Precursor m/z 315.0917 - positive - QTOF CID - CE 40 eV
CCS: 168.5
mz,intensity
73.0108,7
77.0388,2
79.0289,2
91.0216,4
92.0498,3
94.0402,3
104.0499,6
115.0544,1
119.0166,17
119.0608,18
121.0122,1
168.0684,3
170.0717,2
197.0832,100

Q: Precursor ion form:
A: [M+H]+
Q: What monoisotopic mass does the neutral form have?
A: 314.0837
Q: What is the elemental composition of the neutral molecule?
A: C15H14N4O2S
Q: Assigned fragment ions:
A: 197.0832 C11H9N4+, 119.0166 C4H7O2S+, 73.0108 C3H5S+
Q: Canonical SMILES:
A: CC(CSc1ccc2nnc(-c3ccccc3)n2n1)C(=O)O
